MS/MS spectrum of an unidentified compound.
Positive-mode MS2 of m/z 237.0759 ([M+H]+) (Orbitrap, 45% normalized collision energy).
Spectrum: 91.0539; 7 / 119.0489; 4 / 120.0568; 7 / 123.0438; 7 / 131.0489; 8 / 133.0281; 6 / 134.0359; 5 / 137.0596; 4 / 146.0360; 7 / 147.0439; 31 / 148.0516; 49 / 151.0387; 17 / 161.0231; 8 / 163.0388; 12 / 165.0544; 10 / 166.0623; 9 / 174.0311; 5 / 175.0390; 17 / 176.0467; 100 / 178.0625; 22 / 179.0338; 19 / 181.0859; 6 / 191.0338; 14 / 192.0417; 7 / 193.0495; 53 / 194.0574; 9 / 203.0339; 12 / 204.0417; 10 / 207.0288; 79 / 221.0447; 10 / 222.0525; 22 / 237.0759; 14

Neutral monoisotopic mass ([M+H]+): 237.0759 - 1.0073 = 236.0686 Da
Searched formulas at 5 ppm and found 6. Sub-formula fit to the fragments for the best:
C8H8F4N4 +0.5 ppm, 21%
C12H12O5 +0.6 ppm, 98%
C10H14F2O2S +1.6 ppm, 81%
C7H13ClN4O3 +4.3 ppm, 46%
In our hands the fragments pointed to C12H12O5: +0.6 ppm, RDBE 7.
Assign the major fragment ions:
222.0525 C11H10O5+, loss of a methyl radical (CH3)
207.0288 C10H7O5+, loss of C2H6
193.0495 C10H9O4+, loss of C2H4O
179.0338 C9H7O4+, loss of C3H6O
178.0625 C10H10O3+, loss of C2H3O2
176.0467 C10H8O3+, loss of C2H5O2
175.0390 C10H7O3+, loss of C2H6O2
148.0516 C9H8O2+, loss of C3H5O3
147.0439 C9H7O2+, loss of C3H6O3
We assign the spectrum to Dimethylfraxetin, formula C12H12O5, SMILES COc1cc2ccc(=O)oc2c(OC)c1OC.
How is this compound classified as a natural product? Shikimates and Phenylpropanoids > Coumarins > Simple coumarins
Which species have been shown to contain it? Zanthoxylum ailanthoides, Zanthoxylum nitidum, Zanthoxylum integrifoliolum, Bupleurum salicifolium and 1 more
